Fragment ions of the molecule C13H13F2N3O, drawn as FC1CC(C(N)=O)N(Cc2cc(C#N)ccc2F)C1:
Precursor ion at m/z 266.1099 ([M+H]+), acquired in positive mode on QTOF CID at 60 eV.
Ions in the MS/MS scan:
  81.0141=3 C5H2F+
  83.0298=3
  107.0297=80 C7H4F+
  108.0272=14
  114.0345=2 C5H5FNO+
  134.0406=100 C8H5FN+
Ion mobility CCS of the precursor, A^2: 159.2
